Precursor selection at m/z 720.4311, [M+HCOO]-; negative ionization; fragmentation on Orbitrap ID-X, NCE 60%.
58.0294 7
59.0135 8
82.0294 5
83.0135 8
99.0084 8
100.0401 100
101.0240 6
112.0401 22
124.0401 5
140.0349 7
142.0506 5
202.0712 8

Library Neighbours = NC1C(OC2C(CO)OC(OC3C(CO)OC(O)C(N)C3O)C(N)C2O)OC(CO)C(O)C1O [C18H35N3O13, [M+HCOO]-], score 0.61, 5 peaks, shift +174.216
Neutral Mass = 675.4346
Formula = C38H61NO9
Fragments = 202.0712 C8H12NO5-, 140.0349 C6H6NO3-, 112.0401 C5H6NO2-, 100.0401 C4H6NO2-, 99.0084 C4H3O3-, 83.0135 C4H3O2-, 59.0135 C2H3O2-, 58.0294 C2H4NO-
Class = Prenol lipids / Terpene glycosides
Np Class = Terpenoids / Triterpenoids
Groups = carboxylic acid; amide; alcohol; glycoside
Smiles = CC(=O)NC1C(OC2CCC3(C)C(CCC4(C)C3CC=C3C5CC(C)(C)CCC5(C(=O)O)C(O)CC34C)C2(C)C)OC(CO)C(O)C1O
Reported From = Tetrapleura tetraptera
